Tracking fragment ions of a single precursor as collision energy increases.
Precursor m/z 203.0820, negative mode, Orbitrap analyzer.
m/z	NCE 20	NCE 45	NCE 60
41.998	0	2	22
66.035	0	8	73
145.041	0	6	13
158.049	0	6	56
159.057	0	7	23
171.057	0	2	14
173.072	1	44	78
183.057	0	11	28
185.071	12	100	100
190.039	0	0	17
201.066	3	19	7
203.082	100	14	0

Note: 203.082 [C11H11N2O2-] is the top peak at low CE, replaced by 185.071 [C11H9N2O-] once the energy is high.
Question: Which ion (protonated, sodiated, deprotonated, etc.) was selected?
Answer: [M-H]-
Question: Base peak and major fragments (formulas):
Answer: 185.071 C11H9N2O-; 173.072 C10H9N2O-; 171.057 C10H7N2O-; 159.057 C9H7N2O-; 158.049 C9H6N2O-; 145.041 C8H5N2O-
Question: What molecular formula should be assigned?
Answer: C11H12N2O2
Question: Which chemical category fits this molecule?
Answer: Diazanaphthalenes
Question: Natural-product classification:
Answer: Alkaloids / Anthranilic acid alkaloids / Quinazoline alkaloids
Question: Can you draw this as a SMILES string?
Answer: C(CCO)c1nc(O)c2ccccc2n1
Question: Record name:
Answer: Pegamine
Question: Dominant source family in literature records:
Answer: Nitrariaceae
